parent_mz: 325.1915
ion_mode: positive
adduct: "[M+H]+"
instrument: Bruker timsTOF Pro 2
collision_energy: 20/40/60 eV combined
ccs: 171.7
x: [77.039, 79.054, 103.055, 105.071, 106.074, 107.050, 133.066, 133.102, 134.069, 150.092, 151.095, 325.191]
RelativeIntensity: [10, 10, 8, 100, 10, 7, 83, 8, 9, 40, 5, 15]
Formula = C20H24N2O2
Smiles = Cc1ccccc1CC(C)NC(=O)NCC1COc2ccccc21
